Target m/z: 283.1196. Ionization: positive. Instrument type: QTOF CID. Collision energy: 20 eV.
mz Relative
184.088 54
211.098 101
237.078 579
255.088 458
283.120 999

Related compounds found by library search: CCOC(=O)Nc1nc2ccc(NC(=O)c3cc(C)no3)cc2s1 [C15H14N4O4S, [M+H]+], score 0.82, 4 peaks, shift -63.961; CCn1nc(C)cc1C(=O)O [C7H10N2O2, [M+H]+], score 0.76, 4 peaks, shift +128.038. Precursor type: [M+H]+. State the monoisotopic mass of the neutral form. 282.1117. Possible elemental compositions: C9H20Cl2N6 (-1.2 ppm), C15H14N4O2 (+2.3 ppm), C14H19ClN2O2 (-4.2 ppm), C12H20F2O3S (+7.8 ppm), C8H19FN6S2 (+9.4 ppm); 25 CHNOPSFCl formulas within 10 ppm. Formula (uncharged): C15H14N4O2. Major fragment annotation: 255.088 C13H11N4O2+, 237.078 C13H9N4O+, 211.098 C12H11N4+. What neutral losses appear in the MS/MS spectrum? C2H4 (ethylene) to 255.088, C2H6O (ethanol) to 237.078. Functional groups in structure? carbamate, benzene ring, imidazole, pyrimidine. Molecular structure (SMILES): c1cccc(-c2nc3ncccn3c2NC(=O)OCC)c1.
